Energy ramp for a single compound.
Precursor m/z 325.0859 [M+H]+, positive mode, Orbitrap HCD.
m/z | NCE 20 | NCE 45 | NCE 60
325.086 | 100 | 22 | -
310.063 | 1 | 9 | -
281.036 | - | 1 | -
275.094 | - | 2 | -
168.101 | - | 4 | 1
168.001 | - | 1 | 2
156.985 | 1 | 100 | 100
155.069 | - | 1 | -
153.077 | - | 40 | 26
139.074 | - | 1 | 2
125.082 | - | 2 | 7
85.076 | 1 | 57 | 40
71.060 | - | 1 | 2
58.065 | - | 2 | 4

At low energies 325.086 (C14H15ClFN4O2+) dominates the spectrum; 156.985 (C7H3ClFO+) does so at high energies.
Fragments	156.985 C7H3ClFO+, 153.077 C6H9N4O+
Formula	C14H14ClFN4O2
Smiles	COc1ncc(NC(=O)c2ccc(F)cc2Cl)c(N(C)C)n1
